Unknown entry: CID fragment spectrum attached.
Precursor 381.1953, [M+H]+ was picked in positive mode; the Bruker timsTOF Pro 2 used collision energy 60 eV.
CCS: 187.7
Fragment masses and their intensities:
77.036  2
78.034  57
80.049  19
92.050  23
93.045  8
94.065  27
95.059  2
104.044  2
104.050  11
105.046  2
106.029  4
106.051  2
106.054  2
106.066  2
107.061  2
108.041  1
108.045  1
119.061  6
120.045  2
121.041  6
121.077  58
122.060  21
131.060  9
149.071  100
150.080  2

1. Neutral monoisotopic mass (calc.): 380.1882
2. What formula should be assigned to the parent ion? C18H29N4O3S+
3. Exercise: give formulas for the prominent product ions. 149.071 C8H9N2O+; 121.077 C7H9N2+; 78.034 C5H4N+
4. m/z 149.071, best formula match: C8H9N2O+
5. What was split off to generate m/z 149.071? C10H20N2O2S
6. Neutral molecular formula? C18H28N4O3S
7. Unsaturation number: 7
8. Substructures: amide; sulfonamide; pyridine; piperidine
9. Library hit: N-cyclopentyl-1-[2-(dimethylamino)pyridine-3-carbonyl]piperidine-3-sulfonamide
10. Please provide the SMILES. CN(C)c1ncccc1C(=O)N1CCCC(S(=O)(=O)NC2CCCC2)C1
